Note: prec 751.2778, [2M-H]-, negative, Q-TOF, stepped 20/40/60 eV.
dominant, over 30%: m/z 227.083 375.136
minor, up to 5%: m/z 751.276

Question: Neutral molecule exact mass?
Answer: 376.1423
Question: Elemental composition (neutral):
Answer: C22H20N2O4
Question: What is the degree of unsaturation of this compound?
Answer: 14
Question: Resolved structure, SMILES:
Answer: COc1ccc(-c2cncc(C(=O)NCC(C(=O)O)c3ccccc3)c2)cc1
